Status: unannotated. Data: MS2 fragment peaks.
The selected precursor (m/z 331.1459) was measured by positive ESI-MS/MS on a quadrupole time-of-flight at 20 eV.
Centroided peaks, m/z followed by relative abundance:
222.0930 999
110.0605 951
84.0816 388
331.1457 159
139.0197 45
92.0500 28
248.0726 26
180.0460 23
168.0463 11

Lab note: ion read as [M+H]+, so M = 331.1459 - 1.0073 = 330.1386 Da.
Accurate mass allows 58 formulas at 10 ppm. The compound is C18H19FN2O3 (+2.0 ppm, 10 rings plus double bonds).
Subformula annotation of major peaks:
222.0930 C12H13FNO2+, loss of C6H7NO
139.0197 C7H4FO2+, loss of C11H16N2O
110.0605 C6H8NO+, loss of C12H12FNO2
84.0816 C5H10N+, loss of C13H10FNO3; tetrahydropyridinium (piperidine type)
Which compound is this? 3-fluoro-2-{4-[(6-methylpyridin-2-yl)oxy]piperidine-1-carbonyl}phenol, C18H19FN2O3, SMILES Cc1cccc(OC2CCN(C(=O)c3c(O)cccc3F)CC2)n1.
